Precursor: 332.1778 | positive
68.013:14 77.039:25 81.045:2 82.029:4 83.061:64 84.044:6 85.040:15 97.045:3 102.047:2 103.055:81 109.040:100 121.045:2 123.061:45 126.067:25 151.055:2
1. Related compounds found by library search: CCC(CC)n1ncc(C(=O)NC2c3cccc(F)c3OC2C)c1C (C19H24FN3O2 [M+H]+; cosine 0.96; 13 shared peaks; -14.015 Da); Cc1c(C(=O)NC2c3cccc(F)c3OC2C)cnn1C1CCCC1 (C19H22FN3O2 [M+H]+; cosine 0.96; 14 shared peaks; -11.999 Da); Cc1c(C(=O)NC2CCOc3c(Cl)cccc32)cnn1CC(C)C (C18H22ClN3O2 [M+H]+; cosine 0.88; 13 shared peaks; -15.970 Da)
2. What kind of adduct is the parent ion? [M+H]+
3. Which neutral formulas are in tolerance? C18H22FN3O2 (+2.8 ppm), C11H27F2N5S2 (+8.8 ppm), C11H27FN3O5P (+9.9 ppm); 37 CHNOPSFCl formulas within 10 ppm
4. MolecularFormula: C18H22FN3O2
5. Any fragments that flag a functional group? 77.039 = phenyl
6. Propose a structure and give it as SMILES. O1c2c(F)cccc2C(NC(=O)c2cnn(CC(C)C)c2C)C1C
7. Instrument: Bruker timsTOF Pro 2
8. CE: 60 eV
9. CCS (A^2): 186.8
